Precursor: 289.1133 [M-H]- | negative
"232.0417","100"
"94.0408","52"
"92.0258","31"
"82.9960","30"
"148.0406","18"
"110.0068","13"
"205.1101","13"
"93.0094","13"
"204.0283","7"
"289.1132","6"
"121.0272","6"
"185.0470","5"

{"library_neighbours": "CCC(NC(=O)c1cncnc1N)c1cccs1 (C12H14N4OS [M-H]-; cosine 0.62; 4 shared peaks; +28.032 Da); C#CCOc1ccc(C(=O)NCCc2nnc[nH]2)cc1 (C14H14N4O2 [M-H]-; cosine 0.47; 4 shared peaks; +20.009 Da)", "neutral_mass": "290.1201", "formula": "C14H18N4OS", "fragments": "232.0417 C10H8N4OS-; 148.0406 C6H4N4O-; 94.0408 C4H4N3-; 92.0258 C4H2N3-; 82.9960 C4H3S-", "groups": "amide, thiophene, pyrimidine", "smiles": "CC(C)(C)C(NC(=O)c1cncnc1N)c1cccs1", "instrument": "Bruker timsTOF Pro 2", "collision_energy": "40 eV", "ccs": "167.4"}
